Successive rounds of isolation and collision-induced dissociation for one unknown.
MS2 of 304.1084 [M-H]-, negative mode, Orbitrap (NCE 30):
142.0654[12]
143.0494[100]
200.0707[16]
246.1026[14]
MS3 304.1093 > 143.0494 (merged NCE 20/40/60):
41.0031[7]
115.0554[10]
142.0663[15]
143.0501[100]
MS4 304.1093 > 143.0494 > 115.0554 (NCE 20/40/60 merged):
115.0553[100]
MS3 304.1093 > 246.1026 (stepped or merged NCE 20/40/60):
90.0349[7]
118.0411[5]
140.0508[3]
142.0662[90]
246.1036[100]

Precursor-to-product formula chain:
C18H14N3O2- -(C8H7N3O)-> C10H7O- -(CO)-> C9H7-
C18H14N3O2- -(C2H2O2)-> C16H12N3-
{"formula": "C18H15N3O2", "smiles": "O=C(COc1cccc2ccccc12)NN=Cc1cccnc1"}
